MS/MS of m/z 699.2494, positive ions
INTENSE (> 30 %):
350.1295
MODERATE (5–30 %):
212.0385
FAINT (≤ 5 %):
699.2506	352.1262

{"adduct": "[2M+H]+", "formula": "C15H19N5O3S", "instrument": "Bruker timsTOF Pro 2", "collision_energy": "stepped 20/40/60 eV", "ccs": "237.5"}
